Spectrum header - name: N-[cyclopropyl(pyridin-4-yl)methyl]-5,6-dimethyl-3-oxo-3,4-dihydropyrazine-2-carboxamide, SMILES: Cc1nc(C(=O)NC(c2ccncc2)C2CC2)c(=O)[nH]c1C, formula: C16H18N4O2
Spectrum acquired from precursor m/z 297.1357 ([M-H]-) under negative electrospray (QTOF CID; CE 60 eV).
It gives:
- dominant: 123.0567
- intermediate: 78.0344; 93.0465; 95.0617; 96.0456; 108.0335; 121.0406; 148.0515; 165.0661; 168.0569
- minor: 68.0140; 82.0298; 90.0339; 122.0351; 122.0489; 142.0420; 143.0638; 150.0440; 180.0565; 213.0898
CCS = 178.1
